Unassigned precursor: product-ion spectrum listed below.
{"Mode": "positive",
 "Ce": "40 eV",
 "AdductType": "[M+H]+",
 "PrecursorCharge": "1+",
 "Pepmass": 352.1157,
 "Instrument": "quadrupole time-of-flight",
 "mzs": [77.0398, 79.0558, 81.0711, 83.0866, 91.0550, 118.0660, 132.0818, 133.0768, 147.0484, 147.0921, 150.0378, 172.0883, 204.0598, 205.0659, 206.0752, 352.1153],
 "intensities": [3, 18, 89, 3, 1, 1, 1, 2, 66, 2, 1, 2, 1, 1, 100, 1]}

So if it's [M+H]+, the molecule itself is 352.1157 - 1.0073 = 351.1084 Da.
Mass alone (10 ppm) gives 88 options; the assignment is C16H21N3O2S2, error +2.6 ppm, RDBE 8.
With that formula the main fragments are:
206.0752 C10H12N3S+, loss of C6H10O2S
147.0484 C6H11O2S+, loss of C10H11N3S
81.0711 C6H9+, loss of C10H13N3O2S2
79.0558 C6H7+, loss of C10H15N3O2S2
Fragments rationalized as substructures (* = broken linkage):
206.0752 *Sc1nnc(-c2ccc(C)cc2)n1C
147.0484 *CC1CCS(=O)(=O)CC1
79.0558 *c1ccc(*)cc1
Identified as Cc1ccc(-c2nnc(SCC3CCS(=O)(=O)CC3)n2C)cc1 (molecular formula C16H21N3O2S2).
Isomeric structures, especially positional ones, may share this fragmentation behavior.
